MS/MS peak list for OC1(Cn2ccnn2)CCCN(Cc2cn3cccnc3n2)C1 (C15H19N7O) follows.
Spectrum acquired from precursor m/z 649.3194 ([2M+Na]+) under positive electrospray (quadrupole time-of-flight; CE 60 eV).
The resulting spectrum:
    peak_mz: 155.0462, intensity: 37
    peak_mz: 168.0534, intensity: 5, ann: C8H7N3Na+
    peak_mz: 169.0619, intensity: 4
    peak_mz: 183.0672, intensity: 4, ann: C10H7N4+
    peak_mz: 195.0645, intensity: 12, ann: C9H8N4Na+
    peak_mz: 223.0954, intensity: 11, ann: C11H12N4Na+
    peak_mz: 227.1300, intensity: 7, ann: C13H15N4+
    peak_mz: 237.1113, intensity: 12, ann: C12H14N4Na+
    peak_mz: 250.1181, intensity: 8
    peak_mz: 251.1265, intensity: 25, ann: C13H16N4Na+
    peak_mz: 253.1043, intensity: 10, ann: C12H14N4NaO+
    peak_mz: 268.1303, intensity: 5, ann: C13H14N7+
    peak_mz: 308.1491, intensity: 10
    peak_mz: 336.1548, intensity: 100, ann: C15H19N7NaO+
CCS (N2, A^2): 235.5
